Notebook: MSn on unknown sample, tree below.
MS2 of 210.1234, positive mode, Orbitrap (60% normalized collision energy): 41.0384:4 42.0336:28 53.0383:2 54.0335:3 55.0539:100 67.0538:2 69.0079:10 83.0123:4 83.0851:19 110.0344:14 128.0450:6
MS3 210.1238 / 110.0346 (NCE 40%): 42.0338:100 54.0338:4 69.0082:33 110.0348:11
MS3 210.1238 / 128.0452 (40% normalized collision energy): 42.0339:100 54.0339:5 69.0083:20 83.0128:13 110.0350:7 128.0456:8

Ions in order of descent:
C10H16N3O2+, minus C6H12O gives C4H4N3O+
C10H16N3O2+, minus C6H10 gives C4H6N3O2+
Ionization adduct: [M+H]+
So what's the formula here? C10H15N3O2
Translate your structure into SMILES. Cc1c(C(=O)O)nnn1CC1CCCC1
